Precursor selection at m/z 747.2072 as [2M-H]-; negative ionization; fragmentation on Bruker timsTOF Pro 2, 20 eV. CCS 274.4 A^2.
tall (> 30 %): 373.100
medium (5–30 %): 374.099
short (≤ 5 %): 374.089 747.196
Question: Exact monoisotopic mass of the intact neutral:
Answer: 374.1067
Question: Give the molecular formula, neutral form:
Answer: C16H23ClN2O4S
